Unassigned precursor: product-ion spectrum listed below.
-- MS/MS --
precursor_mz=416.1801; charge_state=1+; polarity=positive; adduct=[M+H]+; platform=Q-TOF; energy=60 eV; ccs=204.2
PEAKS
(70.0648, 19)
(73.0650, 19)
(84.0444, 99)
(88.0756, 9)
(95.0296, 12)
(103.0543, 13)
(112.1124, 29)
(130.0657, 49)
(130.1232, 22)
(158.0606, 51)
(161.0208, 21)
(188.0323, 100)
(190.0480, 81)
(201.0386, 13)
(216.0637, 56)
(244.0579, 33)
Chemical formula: C19H24F3N3O4. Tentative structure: C(=O)(NC1CCN(c2cccc(OC(F)(F)F)c2)C1=O)N1CC(C)OC(CC)C1.
